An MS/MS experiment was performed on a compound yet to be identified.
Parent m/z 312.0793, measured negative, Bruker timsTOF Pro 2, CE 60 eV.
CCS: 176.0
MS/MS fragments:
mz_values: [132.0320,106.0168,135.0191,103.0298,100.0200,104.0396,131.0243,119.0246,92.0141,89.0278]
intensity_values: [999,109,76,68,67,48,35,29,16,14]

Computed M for [M-H]-: 312.0793 + 1.0073 = 313.0866
Elemental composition C16H12FN3O3 (+1.0 ppm, RDBE 12), picked from 54 formulas within 10 ppm.
Main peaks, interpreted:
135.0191 C6H3N2O2-, loss of C10H8FNO
132.0320 C7H4N2O-, loss of C9H7FNO2
131.0243 C7H3N2O-, loss of C9H8FNO2
106.0168 C5H2N2O-, loss of C11H9FNO2
103.0298 C6H3N2-, loss of C10H8FNO3
Bond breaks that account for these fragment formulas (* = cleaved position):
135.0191 *Oc1ccc(NC(*)=O)cn1
106.0168 *Nc1ccc(O*)nc1
Formula C16H12FN3O3 - structure COc1ccc(NC(=O)c2cc(-c3cccc(F)c3)no2)cn1.
